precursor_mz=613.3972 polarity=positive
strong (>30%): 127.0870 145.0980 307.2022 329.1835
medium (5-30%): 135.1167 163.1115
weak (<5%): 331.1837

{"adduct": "[2M+H]+", "formula": "C17H26N2O3", "fragments": "307.2022 C17H27N2O3+, 145.0980 C6H13N2O2+, 127.0870 C6H11N2O+", "smiles": "NC(=O)N1CCCC1COC(=O)C1C2CC3CC(C2)CC1C3", "name": "(1-carbamoylpyrrolidin-2-yl)methyl adamantane-2-carboxylate", "instrument": "Bruker timsTOF Pro 2", "collision_energy": "40 eV", "ccs": "245.4"}
